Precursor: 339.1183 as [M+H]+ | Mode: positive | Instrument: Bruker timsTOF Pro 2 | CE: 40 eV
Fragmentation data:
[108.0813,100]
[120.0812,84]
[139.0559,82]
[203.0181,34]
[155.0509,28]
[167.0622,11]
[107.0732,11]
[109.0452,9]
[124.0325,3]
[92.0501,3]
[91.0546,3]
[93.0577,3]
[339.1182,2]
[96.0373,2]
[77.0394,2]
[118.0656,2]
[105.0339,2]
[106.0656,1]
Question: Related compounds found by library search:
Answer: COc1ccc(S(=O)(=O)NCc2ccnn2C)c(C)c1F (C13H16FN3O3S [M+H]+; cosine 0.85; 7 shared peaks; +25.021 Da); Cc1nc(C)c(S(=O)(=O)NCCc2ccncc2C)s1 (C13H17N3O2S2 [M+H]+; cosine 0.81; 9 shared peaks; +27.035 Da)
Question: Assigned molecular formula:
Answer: C16H19FN2O3S
Question: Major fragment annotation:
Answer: 203.0181 C8H8FO3S+, 139.0559 C8H8FO+, 124.0325 C7H5FO+, 120.0812 C8H10N+, 109.0452 C7H6F+, 108.0813 C7H10N+, 107.0732 C7H9N+, 91.0546 C7H7+
Question: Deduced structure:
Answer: COc1ccc(S(=O)(=O)NCCc2ccncc2C)c(C)c1F
